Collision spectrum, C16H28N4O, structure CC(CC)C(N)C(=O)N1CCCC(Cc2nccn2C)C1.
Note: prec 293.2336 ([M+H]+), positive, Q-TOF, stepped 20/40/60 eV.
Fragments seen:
# mass,relative abundance,ion
83.060,3.4,C4H7N2+
86.096,11.9,C5H12N+
95.060,5.6,C5H7N2+
96.068,5.8,C5H8N2+
97.076,3.2,C5H9N2+
121.076,7.4,C7H9N2+
135.092,3.3,C8H11N2+
151.123,2.4,C9H15N2+
163.124,9.3,C10H15N2+
178.134,2.5,C10H16N3+
180.150,100.0,C10H18N3+
293.234,65.1,C16H29N4O+
Ion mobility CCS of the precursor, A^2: 171.6
